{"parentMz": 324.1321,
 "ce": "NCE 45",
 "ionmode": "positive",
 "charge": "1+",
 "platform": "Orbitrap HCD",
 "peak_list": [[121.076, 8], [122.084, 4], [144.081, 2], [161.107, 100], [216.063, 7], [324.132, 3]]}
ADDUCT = [M+H]+
FORMULA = C16H16F3N3O
SMILES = Cc1cc(N2CCC(Oc3ccc(C(F)(F)F)cn3)C2)ccn1
